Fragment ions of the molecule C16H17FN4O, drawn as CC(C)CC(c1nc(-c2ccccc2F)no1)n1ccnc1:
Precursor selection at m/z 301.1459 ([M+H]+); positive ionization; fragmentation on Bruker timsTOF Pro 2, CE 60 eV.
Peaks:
135.0358  100 (C7H4FN2+)
69.0453  78 (C3H5N2+)
95.0295  66 (C6H4F+)
83.0296  64
75.0234  24 (C6H3+)
163.0306  17 (C8H4FN2O+)
149.0516  14 (C8H6FN2+)
95.0609  12 (C5H7N2+)
137.0515  11 (C7H6FN2+)
90.0345  10
74.0153  9
102.0345  6
136.0564  6
122.0402  6
117.0451  5 (C7H5N2+)
109.0452  5 (C7H6F+)
110.0412  4
81.0452  4 (C4H5N2+)
123.0359  3
94.0660  3
